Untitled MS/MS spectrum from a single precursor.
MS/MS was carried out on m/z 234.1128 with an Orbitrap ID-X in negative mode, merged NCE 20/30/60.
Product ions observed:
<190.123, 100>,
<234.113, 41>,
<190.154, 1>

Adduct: [M-H]-
Neutral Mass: 235.1208
Fragments: 190.123 C12H16NO-
Neutral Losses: CO2 (carbon dioxide) to 190.123
Formula: C13H17NO3
Rdbe: 6
Smiles: CC(C)(C)CNC(=O)c1ccc(C(=O)O)cc1
